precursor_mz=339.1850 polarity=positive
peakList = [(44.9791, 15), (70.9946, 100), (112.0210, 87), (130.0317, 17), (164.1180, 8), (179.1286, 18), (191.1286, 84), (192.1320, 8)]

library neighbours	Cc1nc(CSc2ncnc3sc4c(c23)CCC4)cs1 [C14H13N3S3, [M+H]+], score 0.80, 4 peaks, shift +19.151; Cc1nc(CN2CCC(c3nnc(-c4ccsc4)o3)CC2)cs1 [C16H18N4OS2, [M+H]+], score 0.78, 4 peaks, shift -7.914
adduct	[M+NH4]+
candidate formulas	C16H23N3O2S (+0.2 ppm), C14H17F2N7 (-0.5 ppm), C13H21F2N3O4 (+3.6 ppm), C14H28NO3PS (-4.9 ppm); 15 CHNOPSFCl formulas within 5 ppm
formula	C16H23N3O2S
instrument	Orbitrap ID-X
collision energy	60% (normalized)
